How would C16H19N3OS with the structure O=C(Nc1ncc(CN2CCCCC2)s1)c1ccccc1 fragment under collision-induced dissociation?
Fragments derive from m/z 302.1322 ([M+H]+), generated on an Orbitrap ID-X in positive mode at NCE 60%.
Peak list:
86.0960 11
95.0488 9
105.0331 100
